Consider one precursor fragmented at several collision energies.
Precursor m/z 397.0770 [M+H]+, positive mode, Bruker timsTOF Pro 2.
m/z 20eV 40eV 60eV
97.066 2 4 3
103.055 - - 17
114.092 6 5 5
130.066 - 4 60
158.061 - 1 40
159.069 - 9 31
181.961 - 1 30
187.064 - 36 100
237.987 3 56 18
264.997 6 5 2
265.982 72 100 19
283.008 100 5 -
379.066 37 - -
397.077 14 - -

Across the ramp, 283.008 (C11H12BrN2O2+) is the base peak at the low end and 187.064 (C11H9NO2+) at the high end.
Fragments	379.066 C17H20BrN2O3+; 283.008 C11H12BrN2O2+; 265.982 C11H9BrNO2+; 237.987 C10H9BrNO+; 187.064 C11H9NO2+; 181.961 C7H5BrN+; 159.069 C10H9NO+; 158.061 C10H8NO+
Formula	C17H21BrN2O4
Smiles	CC(C)(CCC(=O)O)NC(=O)C1CCN(c2ccccc2Br)C1=O
